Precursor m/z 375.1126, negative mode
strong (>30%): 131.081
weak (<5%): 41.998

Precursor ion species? [M-H]-
Candidate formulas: C17H20N4O4S (-1.7 ppm), C14H26F2O5S2 (+2.4 ppm), C16H18FN6O2P (-3.8 ppm), C17H17FN4O5 (+4.2 ppm), C17H18ClFN6O (-4.2 ppm); 66 CHNOPSFCl formulas within 5 ppm
What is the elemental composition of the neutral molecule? C17H20N4O4S
Predicted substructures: carboxylic acid; amide; urea; benzene ring; thiazole
Assigned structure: C(=O)(O)C(CCCNC(N)=O)NC(=O)Cc1csc(-c2ccccc2)n1
Instrument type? Orbitrap ID-X
Collision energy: NCE 60
